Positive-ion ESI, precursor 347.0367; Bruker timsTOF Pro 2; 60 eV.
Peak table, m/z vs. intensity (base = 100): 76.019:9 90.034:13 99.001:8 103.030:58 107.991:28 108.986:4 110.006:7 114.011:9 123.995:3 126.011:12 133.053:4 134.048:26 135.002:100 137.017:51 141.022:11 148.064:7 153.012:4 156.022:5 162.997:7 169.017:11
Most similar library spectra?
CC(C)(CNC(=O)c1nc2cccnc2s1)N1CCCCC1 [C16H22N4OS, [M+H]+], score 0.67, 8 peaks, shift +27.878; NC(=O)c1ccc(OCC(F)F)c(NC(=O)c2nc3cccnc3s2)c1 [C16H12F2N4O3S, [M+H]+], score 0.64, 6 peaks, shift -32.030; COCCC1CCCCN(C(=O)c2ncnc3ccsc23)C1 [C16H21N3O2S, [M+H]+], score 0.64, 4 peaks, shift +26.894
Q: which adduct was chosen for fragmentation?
[M+H]+
Based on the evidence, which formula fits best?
C15H11ClN4O2S
What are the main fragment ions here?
156.022 C7H7ClNO+; 141.022 C6H6ClN2+; 137.017 C6H5N2S+; 135.002 C6H3N2S+; 126.011 C6H5ClN+; 123.995 C6H3ClN+; 103.030 C6H3N2+; 90.034 C6H4N+
Give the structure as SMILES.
CC(=O)Nc1cc(NC(=O)c2nc3cccnc3s2)ccc1Cl
